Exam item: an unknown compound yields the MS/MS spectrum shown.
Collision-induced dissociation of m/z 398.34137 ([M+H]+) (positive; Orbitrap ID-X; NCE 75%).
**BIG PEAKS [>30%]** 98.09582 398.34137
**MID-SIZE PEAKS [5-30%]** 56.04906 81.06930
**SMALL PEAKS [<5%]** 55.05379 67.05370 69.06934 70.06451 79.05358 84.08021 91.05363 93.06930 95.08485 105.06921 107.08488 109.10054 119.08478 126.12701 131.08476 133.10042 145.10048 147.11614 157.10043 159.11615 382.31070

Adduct [M+H]+ -> M = 398.34137 - 1.0073 = 397.3341 Da
Exam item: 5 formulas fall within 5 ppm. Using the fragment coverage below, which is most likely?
C27H43NO -0.9 ppm, 98%
C22H43F4N +2.3 ppm, 0%
C20H40FN7 +2.9 ppm, 93%
C24H44FNO2 -3.8 ppm, 87%
Assigned: C27H43NO; ppm error -0.9; rings + double bonds 7.
Given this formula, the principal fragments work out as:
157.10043 C12H13+, loss of C15H31NO
126.12701 C8H16N+, loss of C19H28O
98.09582 C6H12N+, loss of C21H32O
81.06930 C6H9+, loss of C21H35NO
67.05370 C5H7+, loss of C22H37NO
56.04906 C3H6N+, loss of C24H38O
55.05379 C4H7+, loss of C23H37NO
Fragments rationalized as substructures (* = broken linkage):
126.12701 *C(C)C1CCC(C)CN1*
98.09582 *C1CCC(C)CN1*
67.05370 *CCC(C)C*
What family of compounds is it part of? Steroids and steroid derivatives
The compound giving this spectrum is Solanidine, C27H43NO, SMILES CC1CCC2C(C)C3C(CC4C5CC=C6CC(O)CCC6(C)C5CCC43C)N2C1.
